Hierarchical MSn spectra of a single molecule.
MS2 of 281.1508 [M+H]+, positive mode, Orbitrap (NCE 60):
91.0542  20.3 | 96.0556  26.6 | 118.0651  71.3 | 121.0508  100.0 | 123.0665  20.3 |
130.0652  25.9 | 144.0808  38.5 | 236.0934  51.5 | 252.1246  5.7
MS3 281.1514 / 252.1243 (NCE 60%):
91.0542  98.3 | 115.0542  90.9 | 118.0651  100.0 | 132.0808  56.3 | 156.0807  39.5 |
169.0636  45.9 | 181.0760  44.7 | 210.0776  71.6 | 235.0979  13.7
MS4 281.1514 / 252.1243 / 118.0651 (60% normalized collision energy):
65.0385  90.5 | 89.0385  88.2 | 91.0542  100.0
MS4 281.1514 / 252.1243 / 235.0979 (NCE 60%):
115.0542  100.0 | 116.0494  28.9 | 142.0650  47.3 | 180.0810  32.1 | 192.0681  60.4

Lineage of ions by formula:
C15H17N6+, minus CH3N gives C14H14N5+, minus C6H6N4 gives C8H8N+
C15H17N6+, minus CH3N gives C14H14N5+, minus H3N gives C14H11N4+
Assigned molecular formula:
C15H16N6
Assigned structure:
NCCC1CN(c2ncnc3[nH]ncc23)c2ccccc21
